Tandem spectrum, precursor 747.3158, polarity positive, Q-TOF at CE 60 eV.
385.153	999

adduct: [2M+Na]+
formula: C22H22N2O3
fragments: 385.153 C22H22N2NaO3+
